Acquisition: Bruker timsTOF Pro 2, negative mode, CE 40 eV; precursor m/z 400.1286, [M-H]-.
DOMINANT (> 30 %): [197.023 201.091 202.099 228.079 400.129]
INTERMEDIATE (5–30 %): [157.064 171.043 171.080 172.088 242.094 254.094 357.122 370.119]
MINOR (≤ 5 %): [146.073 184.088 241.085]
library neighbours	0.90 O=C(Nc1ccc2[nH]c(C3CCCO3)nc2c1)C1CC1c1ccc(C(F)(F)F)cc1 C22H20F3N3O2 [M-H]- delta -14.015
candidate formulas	C21H18F3N3O2 (+1.9 ppm), C17H33Cl2NOS2 (-5.4 ppm), C12H21F6N3O5 (-6.6 ppm), C20H26Cl2FNO2 (+8.5 ppm); 141 CHNOPSFCl formulas within 10 ppm
formula	C21H18F3N3O2
neutral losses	CHNO (isocyanic acid) to 357.122
groups	amide; benzene ring; imidazole; aryl fluoride
name	N-[2-(oxolan-2-yl)-1H-1,3-benzodiazol-5-yl]-2-(3,4,5-trifluorophenyl)cyclopropane-1-carboxamide
smiles	O=C(Nc1ccc2[nH]c(C3CCCO3)nc2c1)C1CC1c1cc(F)c(F)c(F)c1
